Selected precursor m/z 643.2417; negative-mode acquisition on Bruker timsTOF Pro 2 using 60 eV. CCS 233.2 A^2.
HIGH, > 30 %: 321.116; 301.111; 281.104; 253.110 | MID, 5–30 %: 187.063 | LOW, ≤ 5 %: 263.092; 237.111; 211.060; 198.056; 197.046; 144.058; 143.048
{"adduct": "[2M-H]-", "formula": "C15H16F2N4O2", "smiles": "n1cn[nH]c1-c1cccc(C(=O)N2CCC(O)(C(F)F)CC2)c1"}
